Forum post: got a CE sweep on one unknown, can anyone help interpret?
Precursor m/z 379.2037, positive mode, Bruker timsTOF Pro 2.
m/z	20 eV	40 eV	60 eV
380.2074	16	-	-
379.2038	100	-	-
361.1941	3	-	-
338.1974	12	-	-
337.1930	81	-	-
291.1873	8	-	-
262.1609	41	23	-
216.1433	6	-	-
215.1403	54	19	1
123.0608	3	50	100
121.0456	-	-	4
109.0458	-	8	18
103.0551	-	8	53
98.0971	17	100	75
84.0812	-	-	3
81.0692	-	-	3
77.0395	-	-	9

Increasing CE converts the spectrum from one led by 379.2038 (C20H28FN2O4+) to one led by 123.0608 (C8H8F+).
{"adduct": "[M+H]+", "fragments": "337.1930 C18H26FN2O3+, 262.1609 C16H21FNO+, 215.1403 C10H19N2O3+, 123.0608 C8H8F+, 109.0458 C7H6F+, 98.0971 C6H12N+", "formula": "C20H27FN2O4", "smiles": "CC(=O)N(CC(=O)O)C1CCCN(C(=O)CC(C)c2ccccc2F)CC1", "name": "2-(N-{1-[3-(2-fluorophenyl)butanoyl]azepan-4-yl}acetamido)acetic acid"}
